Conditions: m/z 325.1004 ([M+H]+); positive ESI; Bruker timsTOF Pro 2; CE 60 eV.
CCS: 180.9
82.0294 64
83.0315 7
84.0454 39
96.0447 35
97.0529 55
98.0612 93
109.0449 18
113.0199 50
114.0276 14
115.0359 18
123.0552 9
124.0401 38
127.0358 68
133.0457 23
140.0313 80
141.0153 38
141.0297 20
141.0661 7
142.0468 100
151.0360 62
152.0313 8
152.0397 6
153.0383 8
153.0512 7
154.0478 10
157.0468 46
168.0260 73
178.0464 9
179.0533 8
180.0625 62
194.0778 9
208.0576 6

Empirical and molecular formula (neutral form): C15H14F2N2O4. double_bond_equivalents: 9. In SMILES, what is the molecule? c1(C(NC(=O)c2oc(C)nc2C)C(=O)OC)ccc(F)c(F)c1.
